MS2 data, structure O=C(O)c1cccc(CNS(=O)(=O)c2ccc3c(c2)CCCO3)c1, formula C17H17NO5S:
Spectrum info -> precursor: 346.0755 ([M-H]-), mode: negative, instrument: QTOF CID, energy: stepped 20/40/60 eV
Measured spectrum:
INTENSE (> 30 %): 346.0763	302.0865	133.0658
MODERATE (5–30 %): 132.0579	212.0391	148.0533	184.0077
FAINT (≤ 5 %): 147.0686
Ion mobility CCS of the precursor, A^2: 172.1
